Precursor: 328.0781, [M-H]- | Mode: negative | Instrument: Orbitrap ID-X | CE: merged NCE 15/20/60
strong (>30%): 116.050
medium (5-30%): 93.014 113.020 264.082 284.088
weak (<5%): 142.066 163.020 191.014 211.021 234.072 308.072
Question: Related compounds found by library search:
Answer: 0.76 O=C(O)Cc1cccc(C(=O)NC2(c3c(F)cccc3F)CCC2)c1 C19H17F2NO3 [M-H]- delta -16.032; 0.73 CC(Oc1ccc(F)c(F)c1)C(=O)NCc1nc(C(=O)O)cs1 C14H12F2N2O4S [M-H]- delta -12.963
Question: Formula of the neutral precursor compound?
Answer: C18H13F2NO3
Question: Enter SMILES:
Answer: O=C(CC(C(=O)O)c1c[nH]c2ccccc12)c1ccc(F)cc1F
Question: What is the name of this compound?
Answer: Mitochonic acid 5
